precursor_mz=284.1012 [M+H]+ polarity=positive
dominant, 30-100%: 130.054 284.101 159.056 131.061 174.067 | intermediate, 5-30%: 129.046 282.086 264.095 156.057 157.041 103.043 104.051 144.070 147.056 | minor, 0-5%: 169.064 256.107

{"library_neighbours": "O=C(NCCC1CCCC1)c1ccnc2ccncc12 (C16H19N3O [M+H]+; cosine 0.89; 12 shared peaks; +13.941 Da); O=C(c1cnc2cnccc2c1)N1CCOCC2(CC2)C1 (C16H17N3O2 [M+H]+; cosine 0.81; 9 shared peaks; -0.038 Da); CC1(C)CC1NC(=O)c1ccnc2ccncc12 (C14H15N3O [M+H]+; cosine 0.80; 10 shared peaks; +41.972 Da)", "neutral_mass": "283.0932", "formula": "C13H12F3N3O", "rdbe": "8", "smiles": "O=C(NCCCC(F)(F)F)c1ccnc2ccncc12", "instrument": "Bruker timsTOF Pro 2", "collision_energy": "40 eV", "ccs": "161.2"}
